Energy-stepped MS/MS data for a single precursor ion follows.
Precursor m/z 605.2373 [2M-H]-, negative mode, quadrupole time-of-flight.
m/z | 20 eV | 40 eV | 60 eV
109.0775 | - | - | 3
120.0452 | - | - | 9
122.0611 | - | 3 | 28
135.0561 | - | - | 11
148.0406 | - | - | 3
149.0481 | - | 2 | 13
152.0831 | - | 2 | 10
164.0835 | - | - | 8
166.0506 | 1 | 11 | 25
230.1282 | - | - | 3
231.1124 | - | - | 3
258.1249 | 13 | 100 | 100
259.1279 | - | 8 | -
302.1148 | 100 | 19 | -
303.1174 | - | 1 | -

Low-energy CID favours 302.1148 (C15H16N3O4-), whereas high-energy CID favours 258.1249 (C14H16N3O2-).
Peak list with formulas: 302.1148 C15H16N3O4-, 258.1249 C14H16N3O2-, 166.0506 C8H8NO3-, 152.0831 C7H10N3O-, 135.0561 C7H7N2O-, 122.0611 C7H8NO-
Composition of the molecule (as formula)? C15H17N3O4
Report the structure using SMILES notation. OC(=O)C1c2ccoc2CCN1C(=O)Cc1cnn(CC)c1
Identify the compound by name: 5-[2-(1-ethyl-1H-pyrazol-4-yl)acetyl]-4H,5H,6H,7H-furo[3,2-c]pyridine-4-carboxylic acid
